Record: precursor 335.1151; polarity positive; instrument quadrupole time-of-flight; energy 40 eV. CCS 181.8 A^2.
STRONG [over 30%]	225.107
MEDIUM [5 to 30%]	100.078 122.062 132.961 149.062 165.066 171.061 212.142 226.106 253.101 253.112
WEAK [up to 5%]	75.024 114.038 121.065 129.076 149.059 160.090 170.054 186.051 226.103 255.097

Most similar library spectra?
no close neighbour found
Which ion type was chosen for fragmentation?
[M+Na]+
Neutral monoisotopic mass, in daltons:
312.1256
From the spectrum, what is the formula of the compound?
C13H20N4O3S
Molecular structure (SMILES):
Oc1cc(CCC)nc(SC(C(=O)NC(N)=O)C(C)C)n1
